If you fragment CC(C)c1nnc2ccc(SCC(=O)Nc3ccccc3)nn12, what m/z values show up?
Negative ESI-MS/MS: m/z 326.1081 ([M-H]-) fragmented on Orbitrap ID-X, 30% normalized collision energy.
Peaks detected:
High | 161.0823 [C8H9N4-] 193.0543 [C8H9N4S-] 252.1244
Mid | 176.0931 183.0586 207.0699 [C9H11N4S-]
Low | 177.0772
